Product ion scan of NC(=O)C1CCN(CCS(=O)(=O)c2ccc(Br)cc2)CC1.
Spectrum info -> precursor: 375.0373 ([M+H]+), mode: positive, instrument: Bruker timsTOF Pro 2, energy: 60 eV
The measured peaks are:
High (over 30%): 82.066 / 96.082 / 98.061 / 110.097 / 112.076 / 120.081 / 138.092 / 141.103 / 154.949
Mid (5 to 30%): 77.039 / 81.058 / 81.070 / 93.058 / 94.065 / 106.065 / 108.081 / 110.060 / 118.068 / 155.118 / 275.971
Ion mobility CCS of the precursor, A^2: 177.5
